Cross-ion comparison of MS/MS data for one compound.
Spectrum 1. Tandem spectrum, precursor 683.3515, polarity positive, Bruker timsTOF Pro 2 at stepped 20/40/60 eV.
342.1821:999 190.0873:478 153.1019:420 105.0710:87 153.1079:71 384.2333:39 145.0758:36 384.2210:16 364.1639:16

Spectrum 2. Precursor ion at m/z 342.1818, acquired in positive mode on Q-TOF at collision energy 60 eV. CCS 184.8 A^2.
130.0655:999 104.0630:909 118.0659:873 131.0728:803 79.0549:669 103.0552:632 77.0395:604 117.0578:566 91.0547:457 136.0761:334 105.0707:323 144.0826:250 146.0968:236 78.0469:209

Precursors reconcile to 341.1721 from 683.3515 as [2M+H]+; 341.1745 from 342.1818 as [M+H]+.
1. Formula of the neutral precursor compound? C19H23N3O3
2. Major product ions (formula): from the [M+H]+ precursor, 131.0728 C9H9N+, 130.0655 C9H8N+, 118.0659 C8H8N+, 104.0630 C8H8+, 79.0549 C6H7+
3. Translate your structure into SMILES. CC(NCc1noc2c1CCCC2)c1cccc(N2CCOC2=O)c1
